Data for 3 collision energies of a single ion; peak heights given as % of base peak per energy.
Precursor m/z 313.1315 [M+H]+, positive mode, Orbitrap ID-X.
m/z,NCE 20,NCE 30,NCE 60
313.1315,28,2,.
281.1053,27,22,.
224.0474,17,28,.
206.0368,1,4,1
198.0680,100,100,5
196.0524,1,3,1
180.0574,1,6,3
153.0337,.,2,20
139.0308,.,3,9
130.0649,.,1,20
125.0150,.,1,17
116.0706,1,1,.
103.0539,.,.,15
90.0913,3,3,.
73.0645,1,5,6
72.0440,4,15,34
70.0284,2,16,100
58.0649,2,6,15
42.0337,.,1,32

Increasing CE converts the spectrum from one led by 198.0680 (C10H13ClNO+) to one led by 70.0284 (C3H4NO+).
Product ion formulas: 281.1053 C14H18ClN2O2+, 224.0474 C11H11ClNO2+, 198.0680 C10H13ClNO+, 130.0649 C9H8N+, 125.0150 C7H6Cl+, 103.0539 C8H7+, 72.0440 C3H6NO+, 70.0284 C3H4NO+
Formula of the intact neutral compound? C15H21ClN2O3
What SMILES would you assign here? COCC(C)NC(=O)N1CCOC(c2ccc(Cl)cc2)C1
